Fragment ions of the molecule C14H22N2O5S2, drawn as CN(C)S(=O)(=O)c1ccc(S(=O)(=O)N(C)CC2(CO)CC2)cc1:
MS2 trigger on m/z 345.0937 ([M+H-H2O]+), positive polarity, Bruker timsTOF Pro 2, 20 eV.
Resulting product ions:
**30-100%** 184.0428, 248.0046, 345.0939
**5-30%** 68.0495, 96.0810, 97.0888, 212.0489, 279.0459
**0-5%** 67.0538, 112.0758, 120.0816, 186.0389, 250.0006
Collision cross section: 178.8
